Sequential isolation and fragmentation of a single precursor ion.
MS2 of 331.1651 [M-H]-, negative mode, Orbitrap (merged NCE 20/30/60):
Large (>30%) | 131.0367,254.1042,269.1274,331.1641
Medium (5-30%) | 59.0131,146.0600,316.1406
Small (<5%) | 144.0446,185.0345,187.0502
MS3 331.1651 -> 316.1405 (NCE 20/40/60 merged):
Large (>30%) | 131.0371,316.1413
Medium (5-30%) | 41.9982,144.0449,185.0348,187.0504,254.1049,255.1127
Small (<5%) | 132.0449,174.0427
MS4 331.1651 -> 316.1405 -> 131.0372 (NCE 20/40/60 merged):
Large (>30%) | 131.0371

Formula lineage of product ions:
C18H23N2O4- -(CH3)-> C17H20N2O4- -(C9H15NO3)-> C8H5NO-
Q: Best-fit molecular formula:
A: C18H24N2O4
Q: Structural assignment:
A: COc1ccc2cc(C(=O)NCC3(OCCO)CCCC3)[nH]c2c1
